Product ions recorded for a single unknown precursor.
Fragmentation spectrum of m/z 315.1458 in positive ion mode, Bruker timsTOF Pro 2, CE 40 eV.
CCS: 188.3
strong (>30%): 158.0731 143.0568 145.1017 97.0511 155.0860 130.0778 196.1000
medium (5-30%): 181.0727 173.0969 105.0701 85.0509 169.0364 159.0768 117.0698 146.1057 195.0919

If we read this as [M+H]+, the neutral should be 315.1458 - 1.0073 = 314.1385 Da.
41 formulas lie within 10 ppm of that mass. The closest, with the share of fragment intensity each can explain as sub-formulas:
C16H18N4O3 +2.0 ppm, 100%
C10H19N8O2P +5.3 ppm, 100%
C9H15FN10O2 +6.9 ppm, 100%
C13H22N4O3S -8.7 ppm, 94%
C11H16F2N8O -9.5 ppm, 93%
Rather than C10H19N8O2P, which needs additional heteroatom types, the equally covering C16H18N4O3 is selected (+2.0 ppm, RDBE 10).
Product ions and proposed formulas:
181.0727 C7H9N4O2+, loss of C9H10O
173.0969 C12H13O+, loss of C4H6N4O2
155.0860 C12H11+, loss of C4H8N4O3
145.1017 C11H13+, loss of C5H6N4O3
143.0568 C4H7N4O2+, loss of C12H12O
130.0778 C10H10+, loss of C6H9N4O3
97.0511 C3H5N4+, loss of C13H14O3
Which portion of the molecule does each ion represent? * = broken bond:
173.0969 *C(=O)C1CC1c1ccc(C)c(C)c1
145.1017 *C1CC1c1ccc(C)c(C)c1
143.0568 *Nc1ncn(CC(=O)O)n1
97.0511 *Cn1cnc(N*)n1
The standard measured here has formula C16H18N4O3 and structure Cc1ccc(C2CC2C(=O)Nc2ncn(CC(=O)O)n2)cc1C.
